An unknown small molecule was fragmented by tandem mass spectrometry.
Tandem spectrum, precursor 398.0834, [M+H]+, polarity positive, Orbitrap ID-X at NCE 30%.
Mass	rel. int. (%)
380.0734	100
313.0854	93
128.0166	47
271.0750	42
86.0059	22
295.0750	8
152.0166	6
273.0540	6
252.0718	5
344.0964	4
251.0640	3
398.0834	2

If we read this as [M+H]+, the neutral should be 398.0834 - 1.0073 = 397.0761 Da.
Candidates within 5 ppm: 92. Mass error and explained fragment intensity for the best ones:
C18H16N5O2PS -0.3 ppm, 99%
C19H16ClN5OS -0.7 ppm, 100%
C13H17F2N3O7S +1.5 ppm, 99%
C14H13F2N7O3S -1.9 ppm, 99%
Fragment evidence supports C19H16ClN5OS and C18H16N5O2PS equally; accepted formula C19H16ClN5OS at -0.7 ppm with RDBE 14.
Identify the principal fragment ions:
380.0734 C19H15ClN5S+, loss of water (H2O)
313.0854 C16H14ClN4O+, loss of C3H3NS
295.0750 C16H12ClN4+, loss of C3H5NOS
271.0750 C14H12ClN4+, loss of C5H5NOS
152.0166 C7H6NOS+, loss of C12H11ClN4
128.0166 C5H6NOS+, loss of C14H11ClN4
86.0059 C3H4NS+, loss of C16H13ClN4O
ID: CC(O)(C#Cc1ccc2c(c1)N(c1nc(N)ncc1Cl)CC2)c1nccs1  FORMULA: C19H16ClN5OS
Which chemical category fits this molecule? Organic nitrogen compounds > Organonitrogen compounds > Amines
